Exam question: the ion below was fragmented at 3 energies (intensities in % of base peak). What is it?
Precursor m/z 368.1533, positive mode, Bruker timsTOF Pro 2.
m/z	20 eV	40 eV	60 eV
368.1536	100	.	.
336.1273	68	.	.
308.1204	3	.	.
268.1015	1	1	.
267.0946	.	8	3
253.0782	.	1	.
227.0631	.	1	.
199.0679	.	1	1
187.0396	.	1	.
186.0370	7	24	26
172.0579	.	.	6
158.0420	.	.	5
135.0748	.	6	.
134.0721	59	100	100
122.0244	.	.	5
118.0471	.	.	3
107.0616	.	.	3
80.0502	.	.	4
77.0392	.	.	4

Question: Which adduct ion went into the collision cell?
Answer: [M+H]+
Question: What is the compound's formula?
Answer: C16H19F2N5O3
Question: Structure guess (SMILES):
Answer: COCc1nc2n(n1)CC(NC(=O)c1ccc(OCC(F)F)nc1)CC2
